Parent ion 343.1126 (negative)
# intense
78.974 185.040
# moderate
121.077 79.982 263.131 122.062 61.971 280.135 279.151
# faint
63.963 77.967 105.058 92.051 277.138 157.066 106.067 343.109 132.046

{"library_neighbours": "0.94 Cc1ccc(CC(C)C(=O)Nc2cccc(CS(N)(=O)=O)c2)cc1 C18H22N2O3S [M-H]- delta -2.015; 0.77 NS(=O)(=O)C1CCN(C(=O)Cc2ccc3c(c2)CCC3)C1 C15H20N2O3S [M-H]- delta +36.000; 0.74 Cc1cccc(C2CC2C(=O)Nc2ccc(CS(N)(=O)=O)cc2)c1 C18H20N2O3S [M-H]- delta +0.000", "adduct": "[M-H]-", "neutral_mass": "344.1195", "formula": "C18H20N2O3S", "smiles": "NS(=O)(=O)Cc1cccc(NC(=O)CC2CCc3ccccc32)c1", "name": "2-(2,3-dihydro-1H-inden-1-yl)-N-[3-(sulfamoylmethyl)phenyl]acetamide", "instrument": "Bruker timsTOF Pro 2", "collision_energy": "40 eV", "ccs": "185.1"}
